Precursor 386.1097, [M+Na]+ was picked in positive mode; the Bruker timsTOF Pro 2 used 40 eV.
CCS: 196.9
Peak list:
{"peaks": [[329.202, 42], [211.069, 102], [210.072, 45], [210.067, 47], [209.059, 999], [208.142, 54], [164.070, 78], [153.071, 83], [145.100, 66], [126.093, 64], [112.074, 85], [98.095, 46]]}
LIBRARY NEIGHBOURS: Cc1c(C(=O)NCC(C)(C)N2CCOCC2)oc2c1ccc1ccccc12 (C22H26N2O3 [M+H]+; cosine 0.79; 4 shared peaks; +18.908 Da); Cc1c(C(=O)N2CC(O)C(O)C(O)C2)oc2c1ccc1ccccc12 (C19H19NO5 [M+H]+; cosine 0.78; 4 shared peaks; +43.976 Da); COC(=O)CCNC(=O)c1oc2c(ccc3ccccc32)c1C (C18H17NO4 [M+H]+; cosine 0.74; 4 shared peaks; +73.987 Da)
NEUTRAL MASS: 363.1219
FORMULA: C20H17N3O4
SMILES: Cc1c(C(=O)N2CCOCC2c2ncon2)oc2c1ccc1ccccc12
NAME: 4-{3-methylnaphtho[1,2-b]furan-2-carbonyl}-3-(1,2,4-oxadiazol-3-yl)morpholine
